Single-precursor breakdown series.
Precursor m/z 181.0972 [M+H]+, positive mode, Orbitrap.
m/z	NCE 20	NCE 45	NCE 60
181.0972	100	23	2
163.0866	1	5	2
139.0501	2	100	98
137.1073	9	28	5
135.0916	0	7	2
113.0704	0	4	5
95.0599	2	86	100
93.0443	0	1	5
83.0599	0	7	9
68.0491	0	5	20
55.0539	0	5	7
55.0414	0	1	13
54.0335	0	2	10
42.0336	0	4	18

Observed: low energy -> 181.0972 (C9H13N2O2+) base peak; high energy -> 95.0599 (C5H7N2+) base peak.
fragments: 139.0501 C6H7N2O2+; 137.1073 C8H13N2+; 95.0599 C5H7N2+
formula: C9H12N2O2
smiles: Cn1nc2c(c1C(=O)O)CCCC2
name: 2-Methyl-4,5,6,7-tetrahydro-2H-indazole-3-carboxylic acid
